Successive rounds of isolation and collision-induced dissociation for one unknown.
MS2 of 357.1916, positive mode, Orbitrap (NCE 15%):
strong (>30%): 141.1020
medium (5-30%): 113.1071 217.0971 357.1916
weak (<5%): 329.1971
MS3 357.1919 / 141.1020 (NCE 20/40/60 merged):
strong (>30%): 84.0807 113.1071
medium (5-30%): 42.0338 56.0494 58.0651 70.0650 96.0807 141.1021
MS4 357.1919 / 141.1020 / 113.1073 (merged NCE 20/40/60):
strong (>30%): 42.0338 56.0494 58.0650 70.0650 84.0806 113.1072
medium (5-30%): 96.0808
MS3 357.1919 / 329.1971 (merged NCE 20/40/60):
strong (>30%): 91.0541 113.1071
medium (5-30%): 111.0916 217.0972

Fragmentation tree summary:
C19H25N4O3+, minus C12H12N2O2 gives C7H13N2O+, minus CO gives C6H13N2+
C19H25N4O3+, minus CO gives C18H25N4O2+
{"adduct": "[M+H]+", "formula": "C19H24N4O3", "smiles": "O=C(NC1CCN(Cc2ccccc2)C1=O)N1CCN(C2CC2)C(=O)C1"}
